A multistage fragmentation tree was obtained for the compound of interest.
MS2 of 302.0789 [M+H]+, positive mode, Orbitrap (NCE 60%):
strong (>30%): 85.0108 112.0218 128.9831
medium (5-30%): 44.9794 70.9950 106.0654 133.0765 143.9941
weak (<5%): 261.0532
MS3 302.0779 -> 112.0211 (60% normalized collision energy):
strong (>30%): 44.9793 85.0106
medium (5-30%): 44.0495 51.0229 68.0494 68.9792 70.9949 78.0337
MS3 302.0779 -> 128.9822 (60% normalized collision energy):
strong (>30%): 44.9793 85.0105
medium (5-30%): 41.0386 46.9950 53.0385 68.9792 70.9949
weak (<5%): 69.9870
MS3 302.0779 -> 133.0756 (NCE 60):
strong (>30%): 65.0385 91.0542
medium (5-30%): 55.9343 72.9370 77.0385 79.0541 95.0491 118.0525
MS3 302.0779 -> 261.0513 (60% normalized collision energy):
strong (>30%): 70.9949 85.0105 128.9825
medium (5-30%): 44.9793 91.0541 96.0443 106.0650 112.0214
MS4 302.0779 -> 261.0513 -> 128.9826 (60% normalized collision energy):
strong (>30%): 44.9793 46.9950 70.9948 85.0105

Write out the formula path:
C15H16N3S2+ -(C10H10N2S)-> C5H6NS+
C15H16N3S2+ -(C2H3N)-> C13H13N2S2+
{"formula": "C15H15N3S2", "smiles": "c1sc(Nc2ccc(C)cc2)nc1-c1sc(C)nc1C"}
